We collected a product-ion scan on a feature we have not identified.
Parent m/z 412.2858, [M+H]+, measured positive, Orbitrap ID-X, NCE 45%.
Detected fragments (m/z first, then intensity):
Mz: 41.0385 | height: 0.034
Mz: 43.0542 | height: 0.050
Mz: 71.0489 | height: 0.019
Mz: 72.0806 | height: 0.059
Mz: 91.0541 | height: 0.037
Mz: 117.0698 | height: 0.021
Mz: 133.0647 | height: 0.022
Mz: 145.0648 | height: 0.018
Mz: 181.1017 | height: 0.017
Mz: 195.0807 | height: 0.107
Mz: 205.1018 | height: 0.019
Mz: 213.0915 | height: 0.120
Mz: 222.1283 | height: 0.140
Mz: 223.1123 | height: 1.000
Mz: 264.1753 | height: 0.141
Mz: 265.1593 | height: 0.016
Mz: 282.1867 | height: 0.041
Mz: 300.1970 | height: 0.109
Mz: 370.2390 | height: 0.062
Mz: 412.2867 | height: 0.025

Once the [M+H]+ adduct is accounted for, M = 412.2858 - 1.0073 = 411.2785 Da.
Neutral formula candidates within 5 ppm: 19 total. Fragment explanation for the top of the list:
C19H37N7OS +1.2 ppm, 27%
C26H37NO3 +2.9 ppm, 99%
C24H34FN5 -3.2 ppm, 26%
C18H41N3O5S +4.5 ppm, 26%
The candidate C26H37NO3 wins on explained fragment intensity; error +2.9 ppm, RDBE 9.
What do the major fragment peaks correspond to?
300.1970 C19H26NO2+, loss of C7H12O
264.1753 C19H22N+, loss of C7H16O3
223.1123 C16H15O+, loss of C10H23NO2
213.0915 C14H13O2+, loss of C12H25NO
195.0807 C14H11O+, loss of C12H27NO2
Substructure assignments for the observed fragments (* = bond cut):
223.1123 *CCC(c1ccccc1)c1cc(CO)ccc1*
213.0915 *Oc1ccc(CO)cc1C(*)c1ccccc1
195.0807 *c1ccc(CO)cc1C(*)c1ccccc1
Is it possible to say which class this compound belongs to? Benzene and substituted derivatives / Diphenylmethanes
On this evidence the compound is Fesoterodine (C26H37NO3), SMILES CC(C)C(=O)Oc1ccc(CO)cc1C(CCN(C(C)C)C(C)C)c1ccccc1.
